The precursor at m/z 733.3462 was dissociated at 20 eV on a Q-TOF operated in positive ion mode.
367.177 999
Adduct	[2M+H]+
Formula	C20H22N4O3
Precursor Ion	C40H45N8O6+
